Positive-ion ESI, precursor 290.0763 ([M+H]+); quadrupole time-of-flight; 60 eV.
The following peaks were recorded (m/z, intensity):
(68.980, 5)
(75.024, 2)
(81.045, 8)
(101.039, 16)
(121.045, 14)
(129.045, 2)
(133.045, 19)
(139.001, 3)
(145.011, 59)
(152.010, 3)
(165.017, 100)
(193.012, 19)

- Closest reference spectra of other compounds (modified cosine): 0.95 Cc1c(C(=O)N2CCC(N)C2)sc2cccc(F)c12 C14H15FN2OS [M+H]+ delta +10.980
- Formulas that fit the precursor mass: C8H20ClN3O2S2 (+1.7 ppm), C14H12FN3OS (+1.8 ppm), C7H16ClN3O7 (+4.7 ppm), C16H10F3NO (-8.4 ppm); 45 CHNOPSFCl formulas within 10 ppm
- Best-fit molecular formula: C14H12FN3OS
- Can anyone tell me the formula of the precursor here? C14H13FN3OS+
- Fragmentation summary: 193.012 C10H6FOS+, 165.017 C9H6FS+, 145.011 C9H5S+
- Best-matching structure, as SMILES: n1cc[nH]c1CNC(=O)c1sc2cccc(F)c2c1C
